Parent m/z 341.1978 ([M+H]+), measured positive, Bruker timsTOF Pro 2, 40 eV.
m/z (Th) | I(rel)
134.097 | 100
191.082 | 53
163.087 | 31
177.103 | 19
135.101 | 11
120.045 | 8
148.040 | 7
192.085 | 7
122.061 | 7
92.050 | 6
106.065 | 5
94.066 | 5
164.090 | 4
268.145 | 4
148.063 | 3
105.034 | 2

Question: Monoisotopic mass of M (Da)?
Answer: 340.1899
Question: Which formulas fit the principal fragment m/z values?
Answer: 191.082 C10H11N2O2+; 163.087 C9H11N2O+; 134.097 C9H12N+
Question: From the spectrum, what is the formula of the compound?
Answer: C19H24N4O2
Question: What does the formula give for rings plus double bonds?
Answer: 10
Question: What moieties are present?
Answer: amide; pyridine
Question: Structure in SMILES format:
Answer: Cc1cccnc1CCCNC(=O)c1ccc(C(=O)N(C)C)nc1C
